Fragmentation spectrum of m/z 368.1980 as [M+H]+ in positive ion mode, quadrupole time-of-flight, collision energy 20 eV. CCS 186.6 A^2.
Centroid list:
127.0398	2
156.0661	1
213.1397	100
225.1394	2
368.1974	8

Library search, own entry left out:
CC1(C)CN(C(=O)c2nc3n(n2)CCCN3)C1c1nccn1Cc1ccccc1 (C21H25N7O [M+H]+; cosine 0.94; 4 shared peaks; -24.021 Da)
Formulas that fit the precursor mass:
C14H31ClN5O2P (+0.9 ppm), C21H25N3O3 (+3.1 ppm), C11H23F2N9O3 (+4.2 ppm), C16H31FNO5P (-4.5 ppm), C19H24F3N3O (+9.7 ppm); 47 CHNOPSFCl formulas within 10 ppm
Predicted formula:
C21H25N3O3
Fragment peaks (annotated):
213.1397 C14H17N2+
What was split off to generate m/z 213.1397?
C7H9NO3
Structure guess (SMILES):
c1(Cn2ccnc2C2N(C(=O)C3(C(=O)OC)CC3)CC2(C)C)ccccc1
